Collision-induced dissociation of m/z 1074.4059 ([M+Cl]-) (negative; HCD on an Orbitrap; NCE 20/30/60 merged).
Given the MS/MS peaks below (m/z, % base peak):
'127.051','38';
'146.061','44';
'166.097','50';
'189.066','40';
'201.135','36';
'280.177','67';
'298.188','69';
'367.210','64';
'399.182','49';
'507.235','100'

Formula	C46H65N13O11S2
Smiles	O=C(N)CCC1NC(=O)C(Cc2ccccc2)NC(=O)C(Cc2ccccc2)NC(=O)C(N)CSSCC(C(=O)N2CCCC2C(=O)NC(CCCCN)C(=O)NCC(N)=O)NC(=O)C(CC(N)=O)NC1=O
Name	Felypressin
